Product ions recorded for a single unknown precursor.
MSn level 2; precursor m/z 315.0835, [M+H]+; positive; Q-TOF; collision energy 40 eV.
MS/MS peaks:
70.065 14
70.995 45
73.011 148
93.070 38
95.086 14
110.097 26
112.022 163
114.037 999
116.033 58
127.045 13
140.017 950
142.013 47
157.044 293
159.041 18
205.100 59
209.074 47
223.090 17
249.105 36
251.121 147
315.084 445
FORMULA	C13H18N2O3S2
SMILES	O=C(NC1CC2CCC(C1)S2(=O)=O)c1sc(C)nc1C
